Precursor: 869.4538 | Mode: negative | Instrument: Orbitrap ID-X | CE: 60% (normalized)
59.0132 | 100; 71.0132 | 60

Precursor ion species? [M-H]-. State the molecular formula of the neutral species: C44H70O17. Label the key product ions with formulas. 71.0132 C3H3O2-, 59.0132 C2H3O2-. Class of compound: Steroids and steroid derivatives. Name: 17-Hydroxy sprengerinin C. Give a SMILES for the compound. CC1CCC2(OC1)OC1CC3C4CC=C5CC(OC6OC(CO)C(OC7OCC(O)C(O)C7O)C(O)C6OC6OC(C)C(O)C(O)C6O)CCC5(C)C4CCC3(C)C1(O)C2C.
